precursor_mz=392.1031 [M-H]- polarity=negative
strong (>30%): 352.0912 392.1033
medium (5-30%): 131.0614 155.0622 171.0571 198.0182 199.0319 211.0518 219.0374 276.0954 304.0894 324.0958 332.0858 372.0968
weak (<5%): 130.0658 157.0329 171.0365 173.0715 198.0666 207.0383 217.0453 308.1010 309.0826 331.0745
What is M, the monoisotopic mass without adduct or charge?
393.1100
Formula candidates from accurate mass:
C19H15F4N3O2 (+0.9 ppm), C12H21ClN7O4P (+5.7 ppm), C19H21ClFN3OS (+6.6 ppm); 149 CHNOPSFCl formulas within 10 ppm
Provide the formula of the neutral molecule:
C19H15F4N3O2
Structure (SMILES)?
Cc1ccc(-n2[nH]c(C(=O)NC(c3ccc(F)cc3)C(F)(F)F)cc2=O)cc1
MS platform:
Bruker timsTOF Pro 2
Which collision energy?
stepped 20/40/60 eV
Collision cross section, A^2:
192.6
